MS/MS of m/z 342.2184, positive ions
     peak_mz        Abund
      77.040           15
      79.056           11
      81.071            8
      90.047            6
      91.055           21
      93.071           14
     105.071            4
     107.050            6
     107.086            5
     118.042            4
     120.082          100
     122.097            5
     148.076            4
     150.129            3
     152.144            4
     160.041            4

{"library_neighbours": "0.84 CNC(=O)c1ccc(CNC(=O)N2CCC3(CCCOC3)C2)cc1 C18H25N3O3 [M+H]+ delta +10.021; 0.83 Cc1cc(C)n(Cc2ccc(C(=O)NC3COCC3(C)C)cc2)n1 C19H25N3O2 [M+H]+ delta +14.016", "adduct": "[M+H]+", "candidate_formulas": "C12H29ClFN7O (+1.5 ppm), C20H27N3O2 (+2.3 ppm), C17H31ClF3N (+4.1 ppm), C12H31N5O4S (+4.2 ppm), C13H24FN9O (+6.9 ppm); 29 CHNOPSFCl formulas within 10 ppm", "formula": "C20H27N3O2", "smiles": "CNC(=O)c1ccc(CNC(=O)N2CCCC3(CC=CCC3)C2)cc1", "name": "N-{[4-(methylcarbamoyl)phenyl]methyl}-2-azaspiro[5.5]undec-8-ene-2-carboxamide", "instrument": "Bruker timsTOF Pro 2", "collision_energy": "60 eV", "ccs": "188.9"}
